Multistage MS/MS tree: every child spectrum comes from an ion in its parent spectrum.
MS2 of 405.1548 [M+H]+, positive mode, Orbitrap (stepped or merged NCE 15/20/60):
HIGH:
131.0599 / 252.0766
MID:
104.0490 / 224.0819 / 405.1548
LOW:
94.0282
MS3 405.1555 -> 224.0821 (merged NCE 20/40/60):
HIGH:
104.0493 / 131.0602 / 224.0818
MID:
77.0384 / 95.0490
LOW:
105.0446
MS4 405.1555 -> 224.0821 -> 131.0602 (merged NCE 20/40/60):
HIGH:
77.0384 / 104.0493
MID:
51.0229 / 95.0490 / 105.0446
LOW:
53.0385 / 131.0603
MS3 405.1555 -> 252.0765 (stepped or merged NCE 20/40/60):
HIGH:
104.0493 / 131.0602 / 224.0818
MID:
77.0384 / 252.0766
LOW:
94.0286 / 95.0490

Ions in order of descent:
C22H21N4O4+ -(C9H11NO3)-> C13H10N3O+
C22H21N4O4+ -(C8H11NO2)-> C14H10N3O2+
formula	C22H20N4O4
smiles	COc1ccc(OC)c(NC(=O)Cn2cccc2-c2nnc(-c3ccccc3)o2)c1
